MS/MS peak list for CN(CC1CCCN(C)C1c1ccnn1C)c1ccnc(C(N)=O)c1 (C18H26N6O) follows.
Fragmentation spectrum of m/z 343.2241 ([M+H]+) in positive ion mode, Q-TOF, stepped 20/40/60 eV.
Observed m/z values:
92.050,6 C6H6N+
95.062,4 C5H7N2+
119.061,35 C7H7N2+
164.083,100 C8H10N3O+
238.086,3 C13H10N4O+
253.109,10 C14H13N4O+
326.199,8 C18H24N5O+
343.225,45 C18H27N6O+
